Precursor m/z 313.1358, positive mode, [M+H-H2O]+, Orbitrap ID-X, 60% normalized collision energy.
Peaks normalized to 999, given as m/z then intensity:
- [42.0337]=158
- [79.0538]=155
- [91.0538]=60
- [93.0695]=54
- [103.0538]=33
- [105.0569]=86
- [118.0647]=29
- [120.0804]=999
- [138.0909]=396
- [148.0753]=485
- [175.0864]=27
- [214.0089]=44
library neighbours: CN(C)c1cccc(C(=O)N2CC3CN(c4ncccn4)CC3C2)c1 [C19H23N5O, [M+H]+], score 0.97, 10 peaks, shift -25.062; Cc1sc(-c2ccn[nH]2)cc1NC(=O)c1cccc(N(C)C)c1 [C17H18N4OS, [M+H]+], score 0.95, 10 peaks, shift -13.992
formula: C18H22N2O2S
fragments: 148.0753 C9H10NO+, 120.0804 C8H10N+, 105.0569 C7H7N+, 79.0538 C6H7+, 42.0337 C2H4N+
groups: amide; alcohol; aniline nitrogen; benzene ring; thiophene
smiles: CN(C)c1cccc(C(=O)NCC2(O)CCCc3sccc32)c1
